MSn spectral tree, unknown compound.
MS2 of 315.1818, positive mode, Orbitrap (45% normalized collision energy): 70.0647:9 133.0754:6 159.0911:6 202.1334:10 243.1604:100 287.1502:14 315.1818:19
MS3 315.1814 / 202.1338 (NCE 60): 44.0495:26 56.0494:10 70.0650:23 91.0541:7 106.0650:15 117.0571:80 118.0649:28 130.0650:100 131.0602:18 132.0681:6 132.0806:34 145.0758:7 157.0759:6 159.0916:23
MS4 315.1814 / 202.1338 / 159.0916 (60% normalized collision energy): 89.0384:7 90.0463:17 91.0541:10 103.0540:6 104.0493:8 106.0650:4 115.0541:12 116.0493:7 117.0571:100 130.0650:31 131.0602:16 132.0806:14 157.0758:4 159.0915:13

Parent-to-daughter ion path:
C17H23N4O2+, minus C5H7NO2 gives C12H16N3+, minus C2H5N gives C10H11N2+
{"adduct": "[M+H]+", "formula": "C17H22N4O2", "smiles": "N1(C(=O)OCC)CCN(c2cc(C)nn2-c2ccccc2)CC1"}
